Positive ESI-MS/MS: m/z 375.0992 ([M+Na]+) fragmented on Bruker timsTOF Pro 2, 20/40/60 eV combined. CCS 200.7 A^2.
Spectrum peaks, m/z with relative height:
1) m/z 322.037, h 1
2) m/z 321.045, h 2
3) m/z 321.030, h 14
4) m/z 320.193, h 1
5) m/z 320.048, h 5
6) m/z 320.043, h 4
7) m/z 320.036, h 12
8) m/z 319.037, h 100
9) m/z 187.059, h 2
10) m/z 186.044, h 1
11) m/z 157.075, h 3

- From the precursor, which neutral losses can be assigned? C4H8 (butene) to 319.037
- Which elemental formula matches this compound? C16H20N2O5S
- In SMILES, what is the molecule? COc1cc(OC)cc(-c2nnc(SCC(=O)OC(C)(C)C)o2)c1
- Identify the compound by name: tert-butyl 2-{[5-(3,5-dimethoxyphenyl)-1,3,4-oxadiazol-2-yl]sulfanyl}acetate
